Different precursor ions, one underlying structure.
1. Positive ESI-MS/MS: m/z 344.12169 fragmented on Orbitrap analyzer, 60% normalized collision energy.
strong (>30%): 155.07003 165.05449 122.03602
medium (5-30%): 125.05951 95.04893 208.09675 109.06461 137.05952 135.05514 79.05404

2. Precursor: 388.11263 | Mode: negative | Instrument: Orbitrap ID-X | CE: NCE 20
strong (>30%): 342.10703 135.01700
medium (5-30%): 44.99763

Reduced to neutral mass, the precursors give 343.1144 from 344.12169 as [M+H]+, 343.1144 from 388.11263 as [M+HCOO]-.
formula	C15H16F3N3O3
fragments	from the [M+HCOO]- precursor, 342.10703 C15H15F3N3O3-, 135.01700 C4H2F3N2-
smiles	COc1cc(OC)cc(C(=O)NCCn2ccc(C(F)(F)F)n2)c1
